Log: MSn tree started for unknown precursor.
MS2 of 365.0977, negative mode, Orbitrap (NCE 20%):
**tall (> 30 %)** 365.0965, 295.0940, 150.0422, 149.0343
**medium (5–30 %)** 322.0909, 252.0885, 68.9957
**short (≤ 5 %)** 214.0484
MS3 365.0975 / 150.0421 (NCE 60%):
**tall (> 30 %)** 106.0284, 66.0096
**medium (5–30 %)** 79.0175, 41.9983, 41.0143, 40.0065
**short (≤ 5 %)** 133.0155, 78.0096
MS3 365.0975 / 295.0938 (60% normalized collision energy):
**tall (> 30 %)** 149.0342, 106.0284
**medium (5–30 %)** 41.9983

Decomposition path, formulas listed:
C15H12F3N6O2-, minus C10H8F3NO gives C5H4N5O-
C15H12F3N6O2-, minus CHF3 gives C14H11N6O2-
Adduct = [M-H]-
Formula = C15H13F3N6O2
Smiles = Nc1nc(OCc2ccc(CNC(=O)C(F)(F)F)cc2)c2[nH]cnc2n1
